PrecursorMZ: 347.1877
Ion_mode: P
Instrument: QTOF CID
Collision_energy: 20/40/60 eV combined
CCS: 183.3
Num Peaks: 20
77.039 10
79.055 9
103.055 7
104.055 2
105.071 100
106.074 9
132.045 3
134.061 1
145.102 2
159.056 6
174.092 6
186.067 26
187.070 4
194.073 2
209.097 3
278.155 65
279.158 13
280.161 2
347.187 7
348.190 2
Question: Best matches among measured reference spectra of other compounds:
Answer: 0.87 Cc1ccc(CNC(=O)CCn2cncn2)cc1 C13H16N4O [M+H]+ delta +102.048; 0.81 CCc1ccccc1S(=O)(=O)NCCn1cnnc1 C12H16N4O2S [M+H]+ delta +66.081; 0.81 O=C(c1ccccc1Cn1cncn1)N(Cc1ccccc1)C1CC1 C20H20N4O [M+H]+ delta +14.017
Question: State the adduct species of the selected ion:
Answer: [M+H]+
Question: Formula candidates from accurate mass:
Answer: C18H31FOS2 (+1.1 ppm), C21H22N4O (+3.1 ppm), C12H25F3N4O4 (-6.8 ppm), C15H27ClN4O3 (+9.4 ppm), C15H27FN4O2S (-10.0 ppm); 43 CHNOPSFCl formulas within 10 ppm
Question: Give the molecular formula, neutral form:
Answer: C21H22N4O
Question: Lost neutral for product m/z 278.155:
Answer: C2H3N3
Question: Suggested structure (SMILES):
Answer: N(Cc1cccc(C)c1)(C(=O)c1ccccc1Cn1cncn1)C1CC1
